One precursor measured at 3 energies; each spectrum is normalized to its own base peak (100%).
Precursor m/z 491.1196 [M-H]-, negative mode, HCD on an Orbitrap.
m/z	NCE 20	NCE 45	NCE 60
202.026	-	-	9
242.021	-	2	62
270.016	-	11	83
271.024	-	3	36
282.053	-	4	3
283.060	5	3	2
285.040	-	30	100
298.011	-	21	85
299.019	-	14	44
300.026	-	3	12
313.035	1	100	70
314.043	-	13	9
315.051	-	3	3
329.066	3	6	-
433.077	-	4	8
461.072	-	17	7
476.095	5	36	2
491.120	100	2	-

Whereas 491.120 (C23H23O12-) is the most intense fragment under gentle conditions, 285.040 (C15H9O6-) prevails under harsh ones.
- Key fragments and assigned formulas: 476.095 C22H20O12-; 461.072 C21H17O12-; 314.043 C16H10O7-; 313.035 C16H9O7-; 300.026 C15H8O7-; 285.040 C15H9O6-
- Chemical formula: C23H24O12
- Any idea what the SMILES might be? COc1c(OC2OC(CO)C(O)C(O)C2O)cc2c(c1O)C(=O)c1c(cc(C)c(O)c1OC)C2=O
- Which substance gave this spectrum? 3-(beta-D-Glucopyranosyloxy)-1,7-dihydroxy-2,8-dimethoxy-6-methyl-9,10-anthracenedione
